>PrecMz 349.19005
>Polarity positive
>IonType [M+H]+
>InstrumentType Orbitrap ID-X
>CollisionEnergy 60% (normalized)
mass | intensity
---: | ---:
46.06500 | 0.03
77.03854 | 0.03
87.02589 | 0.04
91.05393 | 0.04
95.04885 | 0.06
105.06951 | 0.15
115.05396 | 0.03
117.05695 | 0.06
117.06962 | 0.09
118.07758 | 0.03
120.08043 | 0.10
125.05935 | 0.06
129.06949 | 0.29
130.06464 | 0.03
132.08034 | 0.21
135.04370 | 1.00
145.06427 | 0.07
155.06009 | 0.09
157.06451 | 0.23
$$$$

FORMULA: C22H24N2O2
SMILES: CCCn1cc2c3c(cccc31)CN(C(=O)c1ccc(OC)cc1)CC2
